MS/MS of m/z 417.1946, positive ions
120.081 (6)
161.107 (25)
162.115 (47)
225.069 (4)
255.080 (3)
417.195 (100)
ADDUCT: [M+H]+
CANDIDATE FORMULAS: C16H35Cl2N4O2P (-0.3 ppm), C19H30F2N4S2 (-1.6 ppm), C21H28N4O3S (-2.1 ppm), C17H30ClN6O2P (+4.0 ppm), C21H33FO3S2 (+4.3 ppm); 66 CHNOPSFCl formulas within 5 ppm
FORMULA: C21H28N4O3S
FRAGMENTS: 162.115 C10H14N2+; 161.107 C10H13N2+; 120.081 C8H10N+
NAME: 2-(2-METHYLPROPYL)-7-[(4-PHENYLPIPERAZIN-1-YL)SULFONYL]-1H,2H,3H,4H-PYRROLO[1,2-A]PYRAZIN-1-ONE
SMILES: CC(C)CN1CCn2cc(S(=O)(=O)N3CCN(c4ccccc4)CC3)cc2C1=O
INSTRUMENT: Orbitrap ID-X
COLLISION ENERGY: NCE 20%
